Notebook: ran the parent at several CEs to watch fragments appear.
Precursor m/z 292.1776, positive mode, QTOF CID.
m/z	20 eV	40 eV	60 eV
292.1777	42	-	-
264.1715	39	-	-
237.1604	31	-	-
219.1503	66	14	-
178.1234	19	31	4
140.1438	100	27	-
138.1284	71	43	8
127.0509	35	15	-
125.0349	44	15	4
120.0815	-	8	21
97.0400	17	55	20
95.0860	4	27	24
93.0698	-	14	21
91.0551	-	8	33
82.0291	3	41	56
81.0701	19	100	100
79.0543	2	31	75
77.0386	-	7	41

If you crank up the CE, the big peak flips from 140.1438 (C9H18N+) to 81.0701 (C6H9+).
Question: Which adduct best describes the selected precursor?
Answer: [M+H]+
Question: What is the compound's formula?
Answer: C14H21N5O2
Question: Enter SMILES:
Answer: C1CCCC1C1CCCN1C(=O)c1cn(CC(N)=O)nn1
